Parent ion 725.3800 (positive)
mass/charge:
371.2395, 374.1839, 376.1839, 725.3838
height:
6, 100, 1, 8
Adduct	[2M+Na]+
Formula	C21H25N3O2
Precursor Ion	C42H50N6NaO4+
Fragments	374.1839 C21H25N3NaO2+
Instrument	Bruker timsTOF Pro 2
Collision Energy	20 eV
Ccs	276.1
